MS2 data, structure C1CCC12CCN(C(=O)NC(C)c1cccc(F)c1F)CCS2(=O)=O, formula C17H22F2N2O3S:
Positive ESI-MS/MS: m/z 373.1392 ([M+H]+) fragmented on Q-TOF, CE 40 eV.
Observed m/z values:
#	Peak m/z	Relative	Ion
1	216.0693	36	C9H14NO3S+
2	190.0903	967	C8H16NO2S+
3	141.0517	232	C8H7F2+
4	125.1207	22	C8H15N+
5	122.0276	999	C3H8NO2S+
6	110.0969	34	C7H12N+
7	110.0276	96
8	104.0171	270	C3H6NOS+
9	97.0887	59	C6H11N+
10	96.0818	41	C6H10N+
11	82.0660	58	C5H8N+
12	81.0704	50	C6H9+
